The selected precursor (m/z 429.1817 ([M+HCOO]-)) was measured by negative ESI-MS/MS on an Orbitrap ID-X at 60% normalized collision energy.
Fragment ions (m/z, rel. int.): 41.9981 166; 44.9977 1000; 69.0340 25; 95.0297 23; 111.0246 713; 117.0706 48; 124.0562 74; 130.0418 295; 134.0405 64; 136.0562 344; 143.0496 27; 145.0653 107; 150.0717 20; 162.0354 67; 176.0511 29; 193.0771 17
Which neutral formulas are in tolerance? C15H30F2N4OS2 (+1.5 ppm), C16H30ClFN2O5 (+2.0 ppm), C20H27F3N2S (-3.1 ppm), C22H25FN2O3 (-3.7 ppm), C18H29FN4S2 (+4.5 ppm); 41 CHNOPSFCl formulas within 5 ppm. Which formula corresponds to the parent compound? C22H25FN2O3. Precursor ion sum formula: C23H26FN2O5-. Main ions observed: 145.0653 C10H9O-, 136.0562 C8H7FN-, 130.0418 C9H6O-, 124.0562 C7H7FN-, 41.9981 CNO-. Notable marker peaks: 41.9981 = cyanate. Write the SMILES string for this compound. O=C(NCC1(C(O)c2ccccc2)CC1)c1cc(F)ccc1N1CCOCC1.
